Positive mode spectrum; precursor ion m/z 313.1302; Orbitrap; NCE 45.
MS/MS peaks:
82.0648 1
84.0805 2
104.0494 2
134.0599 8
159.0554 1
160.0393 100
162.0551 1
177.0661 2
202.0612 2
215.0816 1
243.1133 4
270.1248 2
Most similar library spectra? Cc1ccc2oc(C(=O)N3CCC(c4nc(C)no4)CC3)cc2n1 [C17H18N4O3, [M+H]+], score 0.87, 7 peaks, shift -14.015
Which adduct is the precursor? [M+H]+
Which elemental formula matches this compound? C16H16N4O3
2D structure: Cc1ccc2oc(C(=O)N3CCCCC3c3ncon3)cc2n1
